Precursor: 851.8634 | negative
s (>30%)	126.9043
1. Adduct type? [M+HCOO]-
2. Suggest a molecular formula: C18H24I3N3O9
3. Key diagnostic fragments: 126.9043 = iodide
4. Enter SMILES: O=C(NCC(O)CO)c1c(I)c(C(=O)NCC(O)CO)c(I)c(N(CCO)C(=O)CO)c1I
5. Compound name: ioversol
6. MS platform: Orbitrap ID-X
7. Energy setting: merged NCE 15/20/60
